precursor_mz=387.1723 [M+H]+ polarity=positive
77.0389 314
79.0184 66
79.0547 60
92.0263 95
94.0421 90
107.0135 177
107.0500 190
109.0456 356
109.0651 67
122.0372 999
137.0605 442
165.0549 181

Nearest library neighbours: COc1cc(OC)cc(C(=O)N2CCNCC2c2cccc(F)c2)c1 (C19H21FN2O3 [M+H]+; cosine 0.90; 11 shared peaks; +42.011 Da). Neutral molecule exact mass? 386.1642. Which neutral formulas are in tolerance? C18H24F2N2O5 (-0.8 ppm), C21H23FN2O4 (+2.2 ppm), C13H24F6N2O4 (+2.6 ppm), C26H23FO2 (-8.2 ppm), C13H24F2N4O7 (+9.6 ppm); 102 CHNOPSFCl formulas within 10 ppm. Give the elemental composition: C21H23FN2O4. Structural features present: amide; methoxy; benzene ring; piperazine; aryl fluoride. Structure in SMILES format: COc1cc(OC)cc(C(=O)N2CCN(C(=O)Cc3cccc(F)c3)CC2)c1. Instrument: Bruker timsTOF Pro 2. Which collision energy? 60 eV. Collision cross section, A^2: 192.5.
